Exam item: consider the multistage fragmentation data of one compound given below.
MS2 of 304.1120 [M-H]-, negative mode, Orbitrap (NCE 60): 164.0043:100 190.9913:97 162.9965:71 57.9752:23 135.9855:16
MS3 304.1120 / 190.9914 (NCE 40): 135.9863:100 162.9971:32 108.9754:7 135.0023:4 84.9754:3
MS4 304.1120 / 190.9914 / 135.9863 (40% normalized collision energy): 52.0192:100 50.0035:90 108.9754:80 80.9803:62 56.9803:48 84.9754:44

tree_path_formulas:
C15H18N3O2S-, minus C7H15N gives C8H3N2O2S-, minus C2HNO gives C6H2NOS-
Which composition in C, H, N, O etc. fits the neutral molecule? C15H19N3O2S. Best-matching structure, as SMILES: COc1ccc2nc(NC(=O)CC3CCNCC3)sc2c1.
